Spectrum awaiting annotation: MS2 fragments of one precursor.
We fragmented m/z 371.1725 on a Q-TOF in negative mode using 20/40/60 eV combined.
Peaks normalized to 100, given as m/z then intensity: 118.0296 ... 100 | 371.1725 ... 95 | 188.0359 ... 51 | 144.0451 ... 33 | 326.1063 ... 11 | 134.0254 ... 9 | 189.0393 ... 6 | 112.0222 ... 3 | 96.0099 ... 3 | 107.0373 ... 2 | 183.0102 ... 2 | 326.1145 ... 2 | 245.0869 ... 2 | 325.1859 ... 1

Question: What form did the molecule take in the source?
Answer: [M-H]-
Question: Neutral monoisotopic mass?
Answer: 372.1798
Question: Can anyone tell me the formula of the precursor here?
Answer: C19H23N4O4-
Question: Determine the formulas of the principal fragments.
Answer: 188.0359 C10H6NO3-; 134.0254 C7H4NO2-; 118.0296 C7H4NO-; 112.0222 C8H2N-
Question: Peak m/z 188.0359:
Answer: C10H6NO3-
Question: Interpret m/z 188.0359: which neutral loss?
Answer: C9H17N3O
Question: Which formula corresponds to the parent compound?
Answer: C19H24N4O4
Question: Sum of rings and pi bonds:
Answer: 10
Question: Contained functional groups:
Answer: amide, lactam, urea, benzene ring, piperidine
Question: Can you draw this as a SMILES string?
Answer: O=C1Nc2ccccc2OC1CC(=O)N1CCC(N2CCCNC2=O)CC1
